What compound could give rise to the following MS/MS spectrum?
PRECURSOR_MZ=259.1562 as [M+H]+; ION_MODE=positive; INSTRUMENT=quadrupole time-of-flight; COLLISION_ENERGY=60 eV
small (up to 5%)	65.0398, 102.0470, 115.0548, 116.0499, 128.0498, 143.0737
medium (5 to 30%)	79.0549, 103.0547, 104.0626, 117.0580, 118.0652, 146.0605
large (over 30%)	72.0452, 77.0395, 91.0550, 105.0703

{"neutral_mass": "258.1481", "precursor_ion": "C14H19N4O+", "fragments": "105.0703 C8H9+, 103.0547 C8H7+, 91.0550 C7H7+, 77.0395 C6H5+, 72.0452 C3H6NO+", "diagnostic_ions": "91.0550 = benzyl/tropylium, 77.0395 = phenyl", "formula": "C14H18N4O", "rdbe": "8", "groups": "urea; benzene ring; imidazole", "smiles": "CN(C)C(=O)NCc1cccc(Cn2ccnc2)c1"}
